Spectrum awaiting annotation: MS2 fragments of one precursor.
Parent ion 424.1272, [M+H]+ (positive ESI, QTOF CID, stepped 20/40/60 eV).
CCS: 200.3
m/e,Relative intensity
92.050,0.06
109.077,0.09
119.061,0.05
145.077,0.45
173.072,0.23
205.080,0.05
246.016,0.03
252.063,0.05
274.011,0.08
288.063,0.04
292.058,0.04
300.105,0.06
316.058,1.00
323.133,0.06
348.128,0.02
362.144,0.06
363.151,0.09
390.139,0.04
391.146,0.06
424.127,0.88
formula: C21H21N5OS2
smiles: c12c(sc3nc(SCc4cc(=O)n5c(C)cccc5n4)nc(N)c13)CC(C)CC2
